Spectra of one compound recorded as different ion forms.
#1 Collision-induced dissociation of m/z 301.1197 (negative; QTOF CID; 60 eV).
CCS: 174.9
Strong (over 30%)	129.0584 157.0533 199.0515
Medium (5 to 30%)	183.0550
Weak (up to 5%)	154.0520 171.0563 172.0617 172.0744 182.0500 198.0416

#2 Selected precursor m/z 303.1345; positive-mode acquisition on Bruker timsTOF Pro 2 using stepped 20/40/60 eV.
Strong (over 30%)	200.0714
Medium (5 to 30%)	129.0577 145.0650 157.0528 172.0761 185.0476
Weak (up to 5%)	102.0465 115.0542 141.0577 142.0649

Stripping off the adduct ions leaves 302.1270 from 301.1197 as [M-H]-; 302.1272 from 303.1345 as [M+H]+.
Q: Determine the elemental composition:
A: C16H18N2O4
Q: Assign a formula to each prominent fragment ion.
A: from the [M-H]- precursor, 199.0515 C11H7N2O2-, 183.0550 C11H7N2O-, 157.0533 C10H7NO-, 129.0584 C9H7N-
Q: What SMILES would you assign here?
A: c1[nH]cc(C(=O)NCCC(=O)OC)c1-c1cccc(OC)c1
